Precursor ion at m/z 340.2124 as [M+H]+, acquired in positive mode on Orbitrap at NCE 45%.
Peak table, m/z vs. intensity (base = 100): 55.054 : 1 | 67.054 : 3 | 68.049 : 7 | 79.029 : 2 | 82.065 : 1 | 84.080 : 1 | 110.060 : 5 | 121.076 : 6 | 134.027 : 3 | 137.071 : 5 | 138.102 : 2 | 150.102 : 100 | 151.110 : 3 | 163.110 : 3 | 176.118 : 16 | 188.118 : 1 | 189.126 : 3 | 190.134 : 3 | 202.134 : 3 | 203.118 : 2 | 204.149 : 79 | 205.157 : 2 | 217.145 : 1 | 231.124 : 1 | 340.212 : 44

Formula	C19H25N5O
Name	4-(3-{[(6-cyclopropylpyridazin-3-yl)oxy]methyl}pyrrolidin-1-yl)-2-(propan-2-yl)pyrimidine
Smiles	CC(C)c1nccc(N2CCC(COc3ccc(C4CC4)nn3)C2)n1
